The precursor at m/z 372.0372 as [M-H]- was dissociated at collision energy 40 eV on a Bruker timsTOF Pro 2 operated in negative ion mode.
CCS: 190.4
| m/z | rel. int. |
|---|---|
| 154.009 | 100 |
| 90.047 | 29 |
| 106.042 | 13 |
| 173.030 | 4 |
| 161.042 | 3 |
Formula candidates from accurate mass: C18H15NO4S2 (+0.6 ppm), C17H11NO9 (+2.9 ppm), C10H11F4N5O4S (-6.2 ppm); 161 CHNOPSFCl formulas within 10 ppm. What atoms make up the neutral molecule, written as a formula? C18H15NO4S2. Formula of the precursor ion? C18H14NO4S2-. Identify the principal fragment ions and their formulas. 154.009 C7H6O2S-; 106.042 C7H6O-; 90.047 C7H6-. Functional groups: carboxylic acid; sulfone; benzene ring; thiazole. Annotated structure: s1cc(CS(=O)(=O)c2ccc(C)cc2)nc1-c1cccc(C(=O)O)c1.
